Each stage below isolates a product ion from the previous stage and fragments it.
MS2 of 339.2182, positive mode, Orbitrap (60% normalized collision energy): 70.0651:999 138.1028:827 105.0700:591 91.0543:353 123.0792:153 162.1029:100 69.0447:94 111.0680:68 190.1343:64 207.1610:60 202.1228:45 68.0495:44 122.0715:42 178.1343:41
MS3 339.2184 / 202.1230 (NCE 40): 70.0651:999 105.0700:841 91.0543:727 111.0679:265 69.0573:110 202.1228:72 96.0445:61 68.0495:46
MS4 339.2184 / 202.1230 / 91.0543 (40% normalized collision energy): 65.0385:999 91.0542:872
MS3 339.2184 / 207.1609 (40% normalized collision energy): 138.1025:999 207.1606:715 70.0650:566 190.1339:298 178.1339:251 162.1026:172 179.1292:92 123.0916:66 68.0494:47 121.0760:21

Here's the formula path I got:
C20H27N4O+, minus C7H11N3 gives C13H16NO+, minus C6H9NO gives C7H7+
C20H27N4O+, minus C9H8O gives C11H19N4+
ADDUCT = [M+H]+
FORMULA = C20H26N4O
SMILES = CC(C)c1nccc(NC2CCN(C(=O)CCc3ccccc3)C2)n1
